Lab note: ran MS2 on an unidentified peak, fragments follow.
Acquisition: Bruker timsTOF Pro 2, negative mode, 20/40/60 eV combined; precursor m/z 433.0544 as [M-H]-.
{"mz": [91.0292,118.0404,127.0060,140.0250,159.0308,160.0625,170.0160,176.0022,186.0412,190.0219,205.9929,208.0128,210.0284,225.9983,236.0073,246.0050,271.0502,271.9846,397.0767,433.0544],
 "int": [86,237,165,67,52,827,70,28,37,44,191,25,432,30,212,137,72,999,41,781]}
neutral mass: 434.0618
fragments: 271.9846 C10H2ClF3N3O-; 236.0073 C10HF3N3O-; 210.0284 C9H3F3N3-; 205.9929 C9H2ClFN3-; 160.0625 C7H6N5-
formula: C17H10ClF3N8O
groups: amide, pyridine, pyrazole, trifluoromethyl, aryl chloride
smiles: O=C(Nc1ccc(-n2cncn2)nc1)c1cnn(-c2ncccc2Cl)c1C(F)(F)F
